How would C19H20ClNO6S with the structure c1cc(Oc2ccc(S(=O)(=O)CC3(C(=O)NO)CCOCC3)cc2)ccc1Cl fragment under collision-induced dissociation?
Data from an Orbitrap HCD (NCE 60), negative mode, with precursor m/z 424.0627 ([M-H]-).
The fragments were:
Major (over 30%): [126.995 [C6H4ClO-]; 203.026 [C12H8ClO-]]
Moderate (5 to 30%): [266.988 [C12H8ClO3S-]]
Minor (up to 5%): [247.016; 219.021]
